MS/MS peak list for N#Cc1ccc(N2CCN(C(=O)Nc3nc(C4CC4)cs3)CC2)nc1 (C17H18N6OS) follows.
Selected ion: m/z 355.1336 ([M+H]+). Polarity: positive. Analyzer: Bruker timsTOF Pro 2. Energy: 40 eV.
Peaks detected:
167.0283 100,
138.9971 28,
146.0719 27,
189.1146 10,
172.0881 5,
173.0831 3,
85.9707 2,
99.0273 2
